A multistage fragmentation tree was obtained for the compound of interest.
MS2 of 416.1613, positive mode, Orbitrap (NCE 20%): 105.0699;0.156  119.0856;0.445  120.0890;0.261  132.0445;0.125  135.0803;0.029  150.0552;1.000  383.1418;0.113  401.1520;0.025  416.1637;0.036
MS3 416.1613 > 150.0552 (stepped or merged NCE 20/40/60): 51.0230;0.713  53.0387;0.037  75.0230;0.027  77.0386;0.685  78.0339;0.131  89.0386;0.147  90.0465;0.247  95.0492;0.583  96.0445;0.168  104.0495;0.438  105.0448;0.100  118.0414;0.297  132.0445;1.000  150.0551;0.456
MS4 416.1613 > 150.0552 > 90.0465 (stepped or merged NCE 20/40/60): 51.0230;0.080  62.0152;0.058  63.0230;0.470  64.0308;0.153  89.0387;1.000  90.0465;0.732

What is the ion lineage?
C24H22N3O4+ -(C16H14N2O2)-> C8H8NO2+ -(CH2NO2)-> C7H6+
Note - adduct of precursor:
[M+H]+
What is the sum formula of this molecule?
C24H21N3O4
Q: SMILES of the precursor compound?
O=C(NO)c1ccc(Cn2c(=O)n(CCc3ccccc3)c(=O)c3ccccc32)cc1
